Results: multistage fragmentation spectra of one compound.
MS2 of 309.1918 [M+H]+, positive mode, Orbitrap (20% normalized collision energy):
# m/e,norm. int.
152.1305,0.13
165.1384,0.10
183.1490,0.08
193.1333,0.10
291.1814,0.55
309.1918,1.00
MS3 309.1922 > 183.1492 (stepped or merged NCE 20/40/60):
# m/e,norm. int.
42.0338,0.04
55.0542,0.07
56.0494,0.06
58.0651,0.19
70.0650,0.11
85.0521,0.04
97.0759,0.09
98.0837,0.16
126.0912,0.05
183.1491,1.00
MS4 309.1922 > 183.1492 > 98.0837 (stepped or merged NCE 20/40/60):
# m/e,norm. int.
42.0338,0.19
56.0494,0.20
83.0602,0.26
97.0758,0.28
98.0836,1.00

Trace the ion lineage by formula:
C15H25N4O3+ -(C5H6N2O2)-> C10H19N2O+ -(C5H9O)-> C5H10N2+
Formula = C15H24N4O3
Smiles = Cc1cc(NC(=O)CN2CCN(CC(O)C3CC3)CC2)no1
